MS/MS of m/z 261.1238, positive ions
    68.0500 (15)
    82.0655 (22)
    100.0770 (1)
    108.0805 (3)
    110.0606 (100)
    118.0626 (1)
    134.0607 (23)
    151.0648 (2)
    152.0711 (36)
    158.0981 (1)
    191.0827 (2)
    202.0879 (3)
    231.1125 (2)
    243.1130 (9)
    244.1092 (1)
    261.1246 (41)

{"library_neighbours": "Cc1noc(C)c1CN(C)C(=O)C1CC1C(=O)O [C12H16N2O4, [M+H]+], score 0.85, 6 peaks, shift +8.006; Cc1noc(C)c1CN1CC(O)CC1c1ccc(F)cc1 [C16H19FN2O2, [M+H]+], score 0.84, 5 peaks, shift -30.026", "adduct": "[M+H]+", "candidate_formulas": "C14H16N2O3 (+1.7 ppm), C11H20ClF3O (+4.0 ppm), C12H21O4P (-4.7 ppm), C9H17ClN6O (+4.9 ppm), C9H16F4N2O2 (+6.7 ppm); 18 CHNOPSFCl formulas within 10 ppm", "formula": "C14H16N2O3", "precursor_ion": "C14H17N2O3+", "fragments": "152.0711 C8H10NO2+, 134.0607 C8H8NO+, 110.0606 C6H8NO+", "groups": "carboxylic acid; aniline nitrogen; benzene ring", "smiles": "Cc1cc(C(=O)O)ccc1NCc1c(C)noc1C", "instrument": "Bruker timsTOF Pro 2", "collision_energy": "20 eV", "ccs": "164.6"}
